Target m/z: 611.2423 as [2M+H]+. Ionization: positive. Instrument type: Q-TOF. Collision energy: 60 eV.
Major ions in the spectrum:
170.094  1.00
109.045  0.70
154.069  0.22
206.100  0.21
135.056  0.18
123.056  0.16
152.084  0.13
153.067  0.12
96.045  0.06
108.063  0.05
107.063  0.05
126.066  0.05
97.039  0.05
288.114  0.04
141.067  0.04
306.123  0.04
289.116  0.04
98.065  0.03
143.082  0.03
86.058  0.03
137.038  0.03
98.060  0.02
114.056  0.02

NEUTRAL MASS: 305.1176
FRAGMENTS: 126.066 C5H8N3O+, 109.045 C7H6F+, 97.039 C4H5N2O+
DIAGNOSTIC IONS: 109.045 = fluorobenzyl
FORMULA: C15H16FN3O3
RDBE: 9
GROUPS: amide; benzene ring; pyrazole; aryl fluoride
SMILES: O=C(Cc1ccccc1F)NC1COCC1Oc1cn[nH]c1
